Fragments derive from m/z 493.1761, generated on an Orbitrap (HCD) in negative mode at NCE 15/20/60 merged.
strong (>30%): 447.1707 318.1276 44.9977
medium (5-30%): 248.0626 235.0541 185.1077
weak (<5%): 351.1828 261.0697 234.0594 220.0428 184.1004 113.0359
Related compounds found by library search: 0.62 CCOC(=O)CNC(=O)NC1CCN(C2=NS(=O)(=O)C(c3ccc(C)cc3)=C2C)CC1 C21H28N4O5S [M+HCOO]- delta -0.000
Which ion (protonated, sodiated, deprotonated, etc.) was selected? [M+HCOO]-
Formula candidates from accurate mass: C21H28N4O5S (-0.3 ppm), C15H27F3N4O8 (-0.4 ppm), C19H33ClF3O4P (+4.9 ppm); 102 CHNOPSFCl formulas within 5 ppm
Which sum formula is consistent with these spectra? C21H28N4O5S
Which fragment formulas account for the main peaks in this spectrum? 447.1707 C21H27N4O5S-, 351.1828 C20H23N4O2-, 318.1276 C16H20N3O2S-, 261.0697 C13H13N2O2S-, 248.0626 C12H12N2O2S-, 235.0541 C11H11N2O2S-, 44.9977 CHO2-
Top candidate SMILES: COC(=O)C(C)NC(=O)N1CCCN(C2=NS(=O)(=O)C(c3ccc(C)cc3)=C2C)CC1
Best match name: METHYL N-({4-[4-METHYL-5-(4-METHYLPHENYL)-1,1-DIOXIDO-3-ISOTHIAZOLYL]-1,4-DIAZEPAN-1-YL}CARBONYL)ALANINATE
